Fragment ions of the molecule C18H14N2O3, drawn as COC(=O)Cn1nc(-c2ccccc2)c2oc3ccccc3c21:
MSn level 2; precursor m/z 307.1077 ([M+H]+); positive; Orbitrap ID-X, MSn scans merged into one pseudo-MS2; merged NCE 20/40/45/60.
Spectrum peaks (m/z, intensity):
[247.0865,100]; [307.1077,95]; [220.0757,11]; [148.0517,10]; [95.0490,10]; [191.0854,9]
[169.0396,9]; [133.0283,9]
